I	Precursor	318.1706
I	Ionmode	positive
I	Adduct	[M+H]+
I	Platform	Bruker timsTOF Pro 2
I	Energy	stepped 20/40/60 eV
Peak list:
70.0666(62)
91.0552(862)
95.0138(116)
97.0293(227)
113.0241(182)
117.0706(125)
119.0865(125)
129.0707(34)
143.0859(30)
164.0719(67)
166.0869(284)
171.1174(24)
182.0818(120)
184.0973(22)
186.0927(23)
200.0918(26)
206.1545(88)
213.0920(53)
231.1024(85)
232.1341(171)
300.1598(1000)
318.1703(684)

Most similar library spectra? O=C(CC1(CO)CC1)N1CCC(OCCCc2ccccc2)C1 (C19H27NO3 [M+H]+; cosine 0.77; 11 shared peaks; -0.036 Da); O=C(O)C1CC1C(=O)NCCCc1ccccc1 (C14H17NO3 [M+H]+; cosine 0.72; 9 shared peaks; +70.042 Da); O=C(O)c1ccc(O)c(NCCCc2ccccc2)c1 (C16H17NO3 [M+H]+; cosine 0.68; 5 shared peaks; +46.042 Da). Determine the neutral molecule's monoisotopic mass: 317.1627. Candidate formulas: C15H24FNO5 (-1.7 ppm), C18H23NO4 (+1.9 ppm), C19H19N5 (-2.3 ppm), C16H20FN5O (-5.9 ppm), C11H20FN7O3 (+6.8 ppm); 26 CHNOPSFCl formulas within 10 ppm. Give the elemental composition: C18H23NO4. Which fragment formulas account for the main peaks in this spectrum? 300.1598 C18H22NO3+, 232.1341 C14H18NO2+, 166.0869 C9H12NO2+, 119.0865 C9H11+, 117.0706 C9H9+, 113.0241 C5H5O3+, 97.0293 C5H5O2+, 91.0552 C7H7+. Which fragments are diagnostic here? 91.0552 = benzyl/tropylium. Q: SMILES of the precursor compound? O=C(O)C1(C(=O)N2CCC(OCCCc3ccccc3)C2)CC1. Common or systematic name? 1-[3-(3-phenylpropoxy)pyrrolidine-1-carbonyl]cyclopropane-1-carboxylic acid.
